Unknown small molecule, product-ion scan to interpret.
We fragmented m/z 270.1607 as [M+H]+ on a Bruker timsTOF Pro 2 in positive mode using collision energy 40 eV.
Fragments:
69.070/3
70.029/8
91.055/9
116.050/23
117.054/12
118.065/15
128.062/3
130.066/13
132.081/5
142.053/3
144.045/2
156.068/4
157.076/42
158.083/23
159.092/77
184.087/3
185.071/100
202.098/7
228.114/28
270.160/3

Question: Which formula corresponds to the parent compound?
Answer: C16H19N3O
Question: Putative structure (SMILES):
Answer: Cc1ccn(-c2ccc(C(=O)NC3CC(C)C3)cc2)n1
